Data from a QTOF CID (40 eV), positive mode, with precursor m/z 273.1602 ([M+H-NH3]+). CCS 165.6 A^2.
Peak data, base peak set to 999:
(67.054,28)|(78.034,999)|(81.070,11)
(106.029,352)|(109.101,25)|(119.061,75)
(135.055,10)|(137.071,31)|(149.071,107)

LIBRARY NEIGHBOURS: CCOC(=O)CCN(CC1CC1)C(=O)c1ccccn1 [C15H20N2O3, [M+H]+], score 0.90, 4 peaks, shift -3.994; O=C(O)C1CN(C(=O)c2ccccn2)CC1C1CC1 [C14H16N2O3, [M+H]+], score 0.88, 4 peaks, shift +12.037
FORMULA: C16H23N3O2
SMILES: NC(=O)CN(CCC1CCCCC1)C(=O)c1ccccn1
